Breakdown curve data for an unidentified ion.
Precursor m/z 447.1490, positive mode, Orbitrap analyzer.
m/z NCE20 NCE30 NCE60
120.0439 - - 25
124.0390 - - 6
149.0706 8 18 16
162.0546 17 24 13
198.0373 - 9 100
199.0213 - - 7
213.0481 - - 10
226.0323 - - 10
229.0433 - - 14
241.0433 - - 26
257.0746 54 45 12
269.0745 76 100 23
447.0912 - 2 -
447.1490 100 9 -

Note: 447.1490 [C24H23N4O3S+] is the top peak at low CE, replaced by 198.0373 [C12H8NS+] once the energy is high.
Which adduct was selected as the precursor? [M+H]+
Annotate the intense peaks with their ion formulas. 269.0745 C15H13N2OS+, 257.0746 C14H13N2OS+, 241.0433 C13H9N2OS+, 229.0433 C12H9N2OS+, 226.0323 C13H8NOS+, 198.0373 C12H8NS+, 162.0546 C9H8NO2+, 149.0706 C8H9N2O+
Provide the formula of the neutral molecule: C24H22N4O3S
Common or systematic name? 4-ACETAMIDO-N-[(6-ETHYL-5-OXO-5,6-DIHYDROPYRIDO[2,3-B][1,5]BENZOTHIAZEPIN-9-YL)METHYL]BENZAMIDE
Can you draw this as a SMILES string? CCN1C(=O)c2cccnc2Sc2cc(CNC(=O)c3ccc(NC(C)=O)cc3)ccc21
